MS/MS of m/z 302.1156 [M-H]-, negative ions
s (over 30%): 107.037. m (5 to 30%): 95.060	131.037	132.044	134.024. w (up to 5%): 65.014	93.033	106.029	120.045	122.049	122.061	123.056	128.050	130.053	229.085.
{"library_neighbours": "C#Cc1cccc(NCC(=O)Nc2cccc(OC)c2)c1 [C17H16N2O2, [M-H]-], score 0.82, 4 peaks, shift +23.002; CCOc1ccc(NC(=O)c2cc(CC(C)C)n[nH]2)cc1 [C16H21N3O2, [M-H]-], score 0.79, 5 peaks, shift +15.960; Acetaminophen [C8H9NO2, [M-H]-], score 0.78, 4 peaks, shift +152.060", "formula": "C15H17N3O4", "name": "2-[4-(N-methyl-5-ethyl-1H-pyrazole-3-amido)phenoxy]acetic acid", "smiles": "N(C)(C(=O)c1cc(CC)[nH]n1)c1ccc(OCC(=O)O)cc1", "instrument": "Bruker timsTOF Pro 2", "collision_energy": "60 eV", "ccs": "178.2"}
